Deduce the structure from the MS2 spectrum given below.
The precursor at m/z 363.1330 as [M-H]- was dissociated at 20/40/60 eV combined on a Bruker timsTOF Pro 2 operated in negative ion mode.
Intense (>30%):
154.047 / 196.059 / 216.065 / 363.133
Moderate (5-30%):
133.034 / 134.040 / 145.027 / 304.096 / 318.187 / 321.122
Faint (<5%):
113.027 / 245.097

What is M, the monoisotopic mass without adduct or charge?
364.1399
Give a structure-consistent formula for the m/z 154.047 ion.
C8H6F2N-
Neutral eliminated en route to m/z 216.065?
C9H9NO
Elemental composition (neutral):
C19H19F3N2O2
What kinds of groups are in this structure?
amide; benzene ring; trifluoromethyl
Structure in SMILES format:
c1cccc(C(CC(=O)NCc2ccc(C(F)(F)F)cc2)NC(C)=O)c1
